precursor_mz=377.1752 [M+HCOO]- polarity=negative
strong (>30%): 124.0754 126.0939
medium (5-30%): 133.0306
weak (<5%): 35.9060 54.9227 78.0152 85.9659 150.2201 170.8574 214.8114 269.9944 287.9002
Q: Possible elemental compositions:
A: C15H28N2O4S (+0.1 ppm), C15H25F5O2 (-1.4 ppm), C15H26ClFN4O (-2.8 ppm), C11H27F2N4O3P (-5.7 ppm), C15H28F4OS (-8.1 ppm); 34 CHNOPSFCl formulas within 10 ppm
Q: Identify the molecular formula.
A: C15H28N2O4S
Q: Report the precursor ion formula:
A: C16H29N2O6S-
Q: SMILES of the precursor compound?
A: CC1(C)CN(C(=O)NCC2CCCS(=O)(=O)C2)CC(C)(C)O1
Q: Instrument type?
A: Bruker timsTOF Pro 2
Q: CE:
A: 60 eV
Q: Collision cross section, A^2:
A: 200.8
